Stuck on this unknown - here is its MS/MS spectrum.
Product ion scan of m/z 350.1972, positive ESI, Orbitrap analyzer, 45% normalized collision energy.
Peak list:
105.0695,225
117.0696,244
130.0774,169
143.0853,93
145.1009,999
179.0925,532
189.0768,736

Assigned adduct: [M+H]+. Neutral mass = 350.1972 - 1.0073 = 349.1899 Da.
We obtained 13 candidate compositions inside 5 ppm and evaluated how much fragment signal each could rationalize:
C20H31NS2 +0.4 ppm, 58%
C20H23N5O -1.0 ppm, 100%
C17H24FN5O2 -4.2 ppm, 100%
Fragment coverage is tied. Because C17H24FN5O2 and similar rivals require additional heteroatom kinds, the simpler C20H23N5O is chosen (-1.0 ppm; RDBE 12).
Interpreting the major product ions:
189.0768 C9H9N4O+, loss of C11H15N
145.1009 C11H13+, loss of C9H11N5O
143.0853 C11H11+, loss of C9H13N5O
130.0774 C10H10+, loss of C10H14N5O
117.0696 C9H9+, loss of C11H15N5O
105.0695 C8H9+, loss of C12H15N5O
Formula C20H23N5O - structure Cc1cc(C)n2nc(CC(=O)N3CCCC3c3ccccc3C)nc2n1.
